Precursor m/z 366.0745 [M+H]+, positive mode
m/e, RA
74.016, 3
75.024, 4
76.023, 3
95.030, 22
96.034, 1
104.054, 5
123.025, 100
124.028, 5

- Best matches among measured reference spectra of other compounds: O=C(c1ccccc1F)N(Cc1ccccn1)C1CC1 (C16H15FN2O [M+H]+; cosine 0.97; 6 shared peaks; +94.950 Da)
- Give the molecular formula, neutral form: C16H16FN3O2S2
- Best-matching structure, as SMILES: c1(CC(=O)N2CCSCC2)csc(NC(=O)c2ccccc2F)n1
- Which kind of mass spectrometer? Bruker timsTOF Pro 2
- Energy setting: 60 eV
- CCS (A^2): 186.1
